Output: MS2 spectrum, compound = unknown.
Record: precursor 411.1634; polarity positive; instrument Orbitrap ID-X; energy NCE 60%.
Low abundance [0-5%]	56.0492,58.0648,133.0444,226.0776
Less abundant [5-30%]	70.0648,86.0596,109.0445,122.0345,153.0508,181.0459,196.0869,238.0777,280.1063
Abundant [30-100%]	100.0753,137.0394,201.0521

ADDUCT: [M+H]+
FORMULA: C19H21F3N4O3
SMILES: O=C(Nc1ccn(CC(=O)N2CCOCC2)n1)c1ccccc1CCC(F)(F)F
